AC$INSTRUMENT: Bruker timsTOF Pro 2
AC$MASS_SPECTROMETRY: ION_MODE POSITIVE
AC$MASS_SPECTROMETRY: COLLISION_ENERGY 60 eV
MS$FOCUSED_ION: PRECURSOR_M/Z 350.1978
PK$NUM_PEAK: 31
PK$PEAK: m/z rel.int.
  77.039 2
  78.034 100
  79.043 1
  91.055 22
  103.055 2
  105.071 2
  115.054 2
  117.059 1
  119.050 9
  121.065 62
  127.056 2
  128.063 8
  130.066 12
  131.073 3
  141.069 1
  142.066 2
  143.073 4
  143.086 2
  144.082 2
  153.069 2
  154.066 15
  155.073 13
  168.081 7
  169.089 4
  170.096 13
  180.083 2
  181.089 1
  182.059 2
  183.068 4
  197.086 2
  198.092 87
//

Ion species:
[M+H]+
Best-fit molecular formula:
C20H23N5O
Give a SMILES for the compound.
Cc1cc(CN2CCC(n3cncn3)CC2)ccc1Oc1cccnc1
